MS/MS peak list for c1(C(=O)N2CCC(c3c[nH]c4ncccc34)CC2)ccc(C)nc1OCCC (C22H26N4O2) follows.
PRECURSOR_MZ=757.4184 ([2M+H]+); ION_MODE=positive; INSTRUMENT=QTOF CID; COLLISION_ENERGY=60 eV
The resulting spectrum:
136.0393	100	C7H6NO2+
150.0931	4	C9H12NO+
178.0864	98	C10H12NO2+
179.0949	3
202.1323	72	C12H16N3+
337.1673	24	C19H21N4O2+
